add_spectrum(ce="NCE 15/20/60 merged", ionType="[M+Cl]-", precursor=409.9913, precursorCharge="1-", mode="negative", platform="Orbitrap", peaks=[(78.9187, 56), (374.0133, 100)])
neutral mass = 375.0219
formula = C16H14BrN3O3
precursor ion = C16H14BrClN3O3-
fragments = 374.0133 C16H13BrN3O3-; 78.9187 Br-
class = Diazanaphthalenes / Benzodiazines
smiles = COc1cc2ncnc(Nc3ccc(O)c(Br)c3)c2cc1OC
name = WHI-P154
